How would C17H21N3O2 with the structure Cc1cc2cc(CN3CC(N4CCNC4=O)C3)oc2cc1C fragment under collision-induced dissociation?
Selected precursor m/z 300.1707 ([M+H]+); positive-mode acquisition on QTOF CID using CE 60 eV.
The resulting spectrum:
strong (>30%): 91.0543 115.0544 [C9H7+] 116.0622 [C9H8+] 144.0572 159.0806 [C11H11O+]
medium (5-30%): 105.0697 [C8H9+] 128.0622 [C10H8+] 129.0700 [C10H9+] 131.0851 [C10H11+] 158.0729
weak (<5%): 77.0380 [C6H5+] 103.0548 [C8H7+] 133.0657 [C9H9O+]
Ion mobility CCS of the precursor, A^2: 177.1
